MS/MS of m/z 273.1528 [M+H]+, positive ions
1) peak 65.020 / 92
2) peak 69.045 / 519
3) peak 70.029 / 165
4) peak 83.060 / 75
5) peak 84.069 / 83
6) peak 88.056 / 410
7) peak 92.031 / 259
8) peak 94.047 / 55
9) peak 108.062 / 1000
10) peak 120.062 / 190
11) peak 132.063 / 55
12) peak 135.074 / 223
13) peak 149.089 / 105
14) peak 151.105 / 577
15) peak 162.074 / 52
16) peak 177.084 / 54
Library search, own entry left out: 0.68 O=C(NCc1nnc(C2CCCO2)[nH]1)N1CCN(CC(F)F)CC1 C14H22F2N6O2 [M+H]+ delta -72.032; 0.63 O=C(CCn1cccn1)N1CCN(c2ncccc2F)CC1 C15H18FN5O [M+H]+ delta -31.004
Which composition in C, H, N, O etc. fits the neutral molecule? C12H18F2N4O
Structure, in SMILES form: FC(F)CN1CCN(C(=O)CCn2cccn2)CC1
MS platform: Bruker timsTOF Pro 2
CE: 60 eV
Collision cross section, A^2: 161.3
